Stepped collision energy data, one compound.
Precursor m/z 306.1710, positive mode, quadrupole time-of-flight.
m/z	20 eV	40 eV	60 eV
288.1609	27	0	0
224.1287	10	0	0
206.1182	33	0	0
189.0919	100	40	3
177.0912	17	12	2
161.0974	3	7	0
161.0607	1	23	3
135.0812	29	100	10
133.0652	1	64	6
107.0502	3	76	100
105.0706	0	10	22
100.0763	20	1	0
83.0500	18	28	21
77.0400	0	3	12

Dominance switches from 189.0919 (C12H13O2+) to 107.0502 (C7H7O+) across the collision energy range.
{"adduct": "[M+H]+", "fragments": "288.1609 C17H22NO3+, 224.1287 C12H18NO3+, 206.1182 C12H16NO2+, 189.0919 C12H13O2+, 177.0912 C11H13O2+, 161.0607 C10H9O2+, 135.0812 C9H11O+, 133.0652 C9H9O+", "formula": "C17H23NO4", "smiles": "CCOc1ccc(CC(CNC(=O)C2CC2C)C(=O)O)cc1"}
